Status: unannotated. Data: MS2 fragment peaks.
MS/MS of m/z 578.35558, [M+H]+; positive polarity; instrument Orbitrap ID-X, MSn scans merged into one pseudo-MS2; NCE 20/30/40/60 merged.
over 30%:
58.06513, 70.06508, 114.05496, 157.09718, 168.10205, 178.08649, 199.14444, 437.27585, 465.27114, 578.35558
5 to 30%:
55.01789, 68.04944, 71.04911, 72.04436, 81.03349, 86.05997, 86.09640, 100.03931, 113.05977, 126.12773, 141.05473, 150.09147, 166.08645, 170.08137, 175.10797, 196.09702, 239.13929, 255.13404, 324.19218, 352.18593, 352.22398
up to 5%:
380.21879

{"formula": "C29H47N5O7", "name": "Destruxin A", "smiles": "C=CCC1OC(=O)CCNC(=O)C(C)N(C)C(=O)C(C(C)C)N(C)C(=O)C(C(C)CC)NC(=O)C2CCCN2C1=O", "main_genus": "Metarhizium"}
